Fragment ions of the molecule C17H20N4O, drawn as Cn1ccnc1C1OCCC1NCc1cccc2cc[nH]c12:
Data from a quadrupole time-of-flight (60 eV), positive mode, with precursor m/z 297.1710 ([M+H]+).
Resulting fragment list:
77.039|124
82.053|40
83.060|86
95.061|85
97.077|33
102.044|28
103.055|261
109.076|40
122.072|24
123.055|46
123.091|171
130.066|1000
134.073|32
138.105|43
150.102|87
